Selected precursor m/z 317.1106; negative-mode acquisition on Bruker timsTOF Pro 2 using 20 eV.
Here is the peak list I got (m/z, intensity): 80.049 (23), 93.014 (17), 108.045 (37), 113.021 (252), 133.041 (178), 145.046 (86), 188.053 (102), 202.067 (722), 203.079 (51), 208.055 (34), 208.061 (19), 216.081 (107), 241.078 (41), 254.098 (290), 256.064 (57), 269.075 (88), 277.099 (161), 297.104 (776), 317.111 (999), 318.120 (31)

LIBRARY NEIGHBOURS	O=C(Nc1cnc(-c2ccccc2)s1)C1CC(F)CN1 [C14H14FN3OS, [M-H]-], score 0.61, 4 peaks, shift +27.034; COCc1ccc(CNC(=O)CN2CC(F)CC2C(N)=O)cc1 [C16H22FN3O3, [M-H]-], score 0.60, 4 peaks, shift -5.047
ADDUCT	[M-H]-
NEUTRAL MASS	318.1180
FORMULA	C17H16F2N2O2
FRAGMENTS	297.104 C17H14FN2O2-, 133.041 C7H5N2O-, 113.021 C6H3F2-
NEUTRAL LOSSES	FH (hydrogen fluoride) to 297.104
GROUPS	amide; benzene ring; pyridine; aryl fluoride
SMILES	Cn1ccc(C(=O)NC(c2cc(F)ccc2F)C2CC2)cc1=O
NAME	N-[cyclopropyl(2,5-difluorophenyl)methyl]-1-methyl-2-oxo-1,2-dihydropyridine-4-carboxamide
